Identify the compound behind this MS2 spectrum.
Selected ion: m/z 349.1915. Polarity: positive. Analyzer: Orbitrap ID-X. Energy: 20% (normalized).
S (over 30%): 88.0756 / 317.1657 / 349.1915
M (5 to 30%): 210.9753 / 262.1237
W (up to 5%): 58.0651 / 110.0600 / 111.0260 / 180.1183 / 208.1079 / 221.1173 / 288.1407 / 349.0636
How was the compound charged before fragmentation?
[M+H]+
Determine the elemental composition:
C19H25FN2O3
Which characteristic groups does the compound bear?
amide; lactam; methoxy; benzene ring; pyrrolidine; aryl fluoride
Candidate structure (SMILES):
COCCN1CC(C(=O)N2CCCC2Cc2cccc(F)c2)CC1=O
